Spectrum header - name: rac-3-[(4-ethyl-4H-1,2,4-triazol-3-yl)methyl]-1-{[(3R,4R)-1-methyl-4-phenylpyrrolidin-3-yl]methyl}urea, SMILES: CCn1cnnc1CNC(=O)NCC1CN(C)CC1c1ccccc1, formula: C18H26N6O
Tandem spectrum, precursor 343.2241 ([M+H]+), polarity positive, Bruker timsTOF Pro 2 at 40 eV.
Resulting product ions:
+++ [> 30 %]: m/z 110.0717, 153.0777, 217.1342
++ [5–30 %]: m/z 82.0406, 98.0718, 127.0982, 131.0860, 172.1126, 174.1284, 191.1551
+ [≤ 5 %]: m/z 70.0399, 82.0654, 83.0734, 91.0549, 117.0710, 125.0458, 143.0855
Ion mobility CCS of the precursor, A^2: 181.7
